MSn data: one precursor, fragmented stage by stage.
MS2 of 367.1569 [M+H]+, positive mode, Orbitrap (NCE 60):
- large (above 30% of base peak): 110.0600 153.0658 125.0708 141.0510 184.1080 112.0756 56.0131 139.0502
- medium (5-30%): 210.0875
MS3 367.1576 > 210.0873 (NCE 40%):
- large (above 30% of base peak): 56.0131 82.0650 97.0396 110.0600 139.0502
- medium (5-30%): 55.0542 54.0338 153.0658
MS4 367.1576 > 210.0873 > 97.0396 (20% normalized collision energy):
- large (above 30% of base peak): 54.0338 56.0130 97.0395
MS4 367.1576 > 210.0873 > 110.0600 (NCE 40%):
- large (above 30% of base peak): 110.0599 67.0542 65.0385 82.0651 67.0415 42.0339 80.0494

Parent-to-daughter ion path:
C17H21F2N4O3+ -(C8H9F2N)-> C9H12N3O3+ -(C5H7NO2)-> C4H5N2O+
C17H21F2N4O3+ -(C8H9F2N)-> C9H12N3O3+ -(C3H4N2O2)-> C6H8NO+
1. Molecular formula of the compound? C17H20F2N4O3
2. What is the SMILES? CC(NC(=O)N1CCC2(CC1)NC(=O)N(C)C2=O)c1cccc(F)c1F
